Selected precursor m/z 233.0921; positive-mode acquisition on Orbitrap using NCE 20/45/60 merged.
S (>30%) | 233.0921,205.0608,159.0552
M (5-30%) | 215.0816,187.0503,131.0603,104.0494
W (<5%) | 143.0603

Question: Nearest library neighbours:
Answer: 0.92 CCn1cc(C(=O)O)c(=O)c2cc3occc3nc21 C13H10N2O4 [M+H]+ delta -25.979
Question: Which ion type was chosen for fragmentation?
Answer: [M+H]+
Question: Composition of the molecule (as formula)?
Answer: C12H12N2O3
Question: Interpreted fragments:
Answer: 215.0816 C12H11N2O2+, 205.0608 C10H9N2O3+, 187.0503 C10H7N2O2+, 159.0552 C9H7N2O+, 131.0603 C8H7N2+
Question: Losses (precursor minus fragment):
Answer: H2O (water) to 215.0816, C2H4 (ethylene) to 205.0608
Question: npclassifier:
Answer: Alkaloids > Nicotinic acid alkaloids
Question: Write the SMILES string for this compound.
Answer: OC(=O)c1cn(CC)c2nc(C)ccc2c1=O
Question: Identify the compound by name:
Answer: nalidixic acid
Question: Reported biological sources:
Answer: Phaseolus vulgaris
